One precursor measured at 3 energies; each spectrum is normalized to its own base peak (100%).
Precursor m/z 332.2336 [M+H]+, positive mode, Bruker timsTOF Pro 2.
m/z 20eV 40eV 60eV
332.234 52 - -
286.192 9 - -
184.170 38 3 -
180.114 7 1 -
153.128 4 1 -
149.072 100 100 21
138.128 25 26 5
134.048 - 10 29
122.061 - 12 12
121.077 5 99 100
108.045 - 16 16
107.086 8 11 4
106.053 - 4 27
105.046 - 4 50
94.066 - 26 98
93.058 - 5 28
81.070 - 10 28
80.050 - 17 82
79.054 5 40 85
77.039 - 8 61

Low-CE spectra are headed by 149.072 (C8H9N2O+); high-CE spectra are headed by 121.077 (C7H9N2+).
Main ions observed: 184.170 C11H22NO+, 149.072 C8H9N2O+, 138.128 C9H16N+, 134.048 C7H6N2O+, 122.061 C7H8NO+, 121.077 C7H9N2+, 108.045 C6H6NO+, 107.086 C8H11+
Proposed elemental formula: C19H29N3O2
Identify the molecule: N-{3-ethoxyspiro[3.4]octan-1-yl}-N-methyl-2-(1-methyl-1H-pyrazol-4-yl)cyclopropane-1-carboxamide
Resolved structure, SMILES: CCOC1CC(N(C)C(=O)C2CC2c2cnn(C)c2)C12CCCC2
